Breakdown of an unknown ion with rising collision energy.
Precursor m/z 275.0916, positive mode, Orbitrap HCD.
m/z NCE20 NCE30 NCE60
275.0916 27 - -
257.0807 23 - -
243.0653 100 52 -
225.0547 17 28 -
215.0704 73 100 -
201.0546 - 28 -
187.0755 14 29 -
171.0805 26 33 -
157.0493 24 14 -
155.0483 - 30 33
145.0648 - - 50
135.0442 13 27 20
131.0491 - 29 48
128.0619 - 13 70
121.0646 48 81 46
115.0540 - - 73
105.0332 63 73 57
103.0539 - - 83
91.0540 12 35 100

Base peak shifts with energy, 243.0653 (C14H11O4+) first, then 91.0540 (C7H7+) at the top of the ramp.
Question: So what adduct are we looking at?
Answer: [M+H]+
Question: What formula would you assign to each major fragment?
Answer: 257.0807 C15H13O4+; 243.0653 C14H11O4+; 225.0547 C14H9O3+; 215.0704 C13H11O3+; 201.0546 C12H9O3+; 187.0755 C12H11O2+; 171.0805 C12H11O+; 157.0493 C7H9O4+
Question: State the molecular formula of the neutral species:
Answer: C15H14O5
Question: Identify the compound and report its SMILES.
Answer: COC1=CC(=O)OC1=C(OC)C1OC1c1ccccc1
